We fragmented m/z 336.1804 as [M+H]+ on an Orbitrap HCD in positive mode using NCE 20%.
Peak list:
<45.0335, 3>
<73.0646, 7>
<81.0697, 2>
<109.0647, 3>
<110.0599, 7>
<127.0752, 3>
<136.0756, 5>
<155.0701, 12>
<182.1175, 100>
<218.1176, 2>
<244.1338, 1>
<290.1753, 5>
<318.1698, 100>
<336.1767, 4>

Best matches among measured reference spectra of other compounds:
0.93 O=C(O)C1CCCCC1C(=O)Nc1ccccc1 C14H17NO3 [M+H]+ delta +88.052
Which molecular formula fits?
C18H25NO5
Key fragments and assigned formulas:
318.1698 C18H24NO4+; 182.1175 C10H16NO2+; 155.0701 C8H11O3+
SMILES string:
CCOCCOc1cccc(NC(=O)C2CCCCC2C(=O)O)c1
